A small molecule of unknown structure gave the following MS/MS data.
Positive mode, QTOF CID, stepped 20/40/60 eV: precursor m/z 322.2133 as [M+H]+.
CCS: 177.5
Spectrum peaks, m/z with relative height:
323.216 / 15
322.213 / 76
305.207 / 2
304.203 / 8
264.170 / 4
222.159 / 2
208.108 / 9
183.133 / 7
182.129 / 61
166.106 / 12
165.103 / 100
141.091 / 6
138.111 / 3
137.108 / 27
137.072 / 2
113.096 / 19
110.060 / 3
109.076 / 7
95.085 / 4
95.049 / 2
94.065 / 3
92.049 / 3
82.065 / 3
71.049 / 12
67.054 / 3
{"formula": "C17H27N3O3", "name": "N-[(5,6-diethyl-3-oxo-2,3-dihydropyridazin-4-yl)methyl]-2-ethyloxane-3-carboxamide", "smiles": "CCc1n[nH]c(=O)c(CNC(=O)C2CCCOC2CC)c1CC"}
